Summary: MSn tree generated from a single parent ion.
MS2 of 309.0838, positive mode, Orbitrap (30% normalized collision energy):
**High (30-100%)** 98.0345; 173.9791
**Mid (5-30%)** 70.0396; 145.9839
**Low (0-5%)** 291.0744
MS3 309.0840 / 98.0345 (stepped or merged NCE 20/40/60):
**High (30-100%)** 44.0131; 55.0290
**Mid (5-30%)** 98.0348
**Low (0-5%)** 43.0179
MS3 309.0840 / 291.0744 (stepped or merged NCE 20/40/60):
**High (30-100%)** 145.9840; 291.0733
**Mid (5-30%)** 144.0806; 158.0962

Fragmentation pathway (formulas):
C13H17N4OS2+, minus H2O gives C13H15N4S2+
Adduct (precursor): [M+H]+. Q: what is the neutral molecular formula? C13H16N4OS2. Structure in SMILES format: CCc1cccc(C)c1NC(=O)CSc1nnc(N)s1.
